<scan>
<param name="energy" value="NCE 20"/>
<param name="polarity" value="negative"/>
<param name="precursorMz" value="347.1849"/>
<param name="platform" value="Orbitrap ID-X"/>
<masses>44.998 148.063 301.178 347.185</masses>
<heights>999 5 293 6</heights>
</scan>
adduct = [M+HCOO]-
formula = C15H22N6O
smiles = Cc1cc(N2CCC(C(=O)NC(C)(C)C)C2)n2ncnc2n1
